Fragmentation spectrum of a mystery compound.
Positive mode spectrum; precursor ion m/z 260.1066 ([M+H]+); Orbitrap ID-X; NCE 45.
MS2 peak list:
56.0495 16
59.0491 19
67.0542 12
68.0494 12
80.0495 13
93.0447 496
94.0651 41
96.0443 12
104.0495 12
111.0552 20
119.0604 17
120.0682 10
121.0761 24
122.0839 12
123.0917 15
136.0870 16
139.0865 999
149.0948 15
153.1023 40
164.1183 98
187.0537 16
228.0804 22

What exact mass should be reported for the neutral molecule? 259.0991. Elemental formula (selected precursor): C10H18N3O3S+. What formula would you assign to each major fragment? 153.1023 C8H13N2O+, 139.0865 C7H11N2O+, 93.0447 C5H5N2+. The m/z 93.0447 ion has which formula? C5H5N2+. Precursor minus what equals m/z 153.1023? C2H5NO2S. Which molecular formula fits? C10H17N3O3S. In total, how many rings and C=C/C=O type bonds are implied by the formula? 4. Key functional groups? methoxy, sulfonamide, pyridine. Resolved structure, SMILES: CCNS(=O)(=O)c1cc(NCCOC)ccn1. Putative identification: N-ethyl-4-[(2-methoxyethyl)amino]pyridine-2-sulfonamide.
